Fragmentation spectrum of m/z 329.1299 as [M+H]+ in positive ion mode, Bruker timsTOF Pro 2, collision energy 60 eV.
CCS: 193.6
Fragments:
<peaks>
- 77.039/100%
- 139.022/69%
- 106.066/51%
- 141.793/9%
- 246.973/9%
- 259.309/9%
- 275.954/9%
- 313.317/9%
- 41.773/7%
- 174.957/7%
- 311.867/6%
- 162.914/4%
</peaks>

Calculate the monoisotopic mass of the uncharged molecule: 328.1223. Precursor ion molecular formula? C18H18FN2O3+. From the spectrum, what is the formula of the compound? C18H17FN2O3. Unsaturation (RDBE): 11. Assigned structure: Cc1ccc(C(=O)NC2CC2)cc1NC(=O)c1c(O)cccc1F. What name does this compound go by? N-cyclopropyl-3-(2-fluoro-6-hydroxybenzamido)-4-methylbenzamide.
